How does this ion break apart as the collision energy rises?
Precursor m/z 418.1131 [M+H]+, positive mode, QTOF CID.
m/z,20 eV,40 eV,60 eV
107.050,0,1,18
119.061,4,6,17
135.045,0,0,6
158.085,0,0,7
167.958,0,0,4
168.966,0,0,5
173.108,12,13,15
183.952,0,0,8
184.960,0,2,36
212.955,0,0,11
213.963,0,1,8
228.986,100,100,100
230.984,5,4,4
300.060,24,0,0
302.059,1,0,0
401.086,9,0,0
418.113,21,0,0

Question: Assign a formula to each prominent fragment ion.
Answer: 300.060 C13H19BrNO2+; 228.986 C9H10BrO2+; 212.955 C8H6BrO2+; 184.960 C7H6BrO+; 173.108 C11H13N2+; 119.061 C7H7N2+; 107.050 C7H7O+
Question: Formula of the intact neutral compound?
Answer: C20H24BrN3O2
Question: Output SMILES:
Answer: COc1cc(Br)c(CNC(c2nc3ccccc3[nH]2)C(C)C)cc1OC
